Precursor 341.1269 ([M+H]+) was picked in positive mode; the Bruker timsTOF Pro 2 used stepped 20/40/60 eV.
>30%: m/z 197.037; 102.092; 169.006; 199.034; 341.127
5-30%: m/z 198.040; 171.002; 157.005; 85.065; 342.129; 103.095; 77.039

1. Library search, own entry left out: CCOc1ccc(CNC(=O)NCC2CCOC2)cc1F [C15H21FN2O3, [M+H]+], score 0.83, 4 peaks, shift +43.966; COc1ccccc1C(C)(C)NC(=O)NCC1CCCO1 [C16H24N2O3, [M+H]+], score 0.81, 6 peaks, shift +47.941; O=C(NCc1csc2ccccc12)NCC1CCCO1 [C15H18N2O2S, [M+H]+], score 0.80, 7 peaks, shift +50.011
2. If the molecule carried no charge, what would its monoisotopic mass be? 340.1190
3. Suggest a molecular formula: C16H21ClN2O4
4. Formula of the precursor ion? C16H22ClN2O4+
5. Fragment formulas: 197.037 C10H10ClO2+; 169.006 C8H6ClO2+; 157.005 C7H6ClO2+; 102.092 C5H12NO+; 85.065 C5H9O+; 77.039 C6H5+
6. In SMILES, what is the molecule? O=C(NCc1cc(Cl)c2c(c1)OCCCO2)NCC1CCOC1
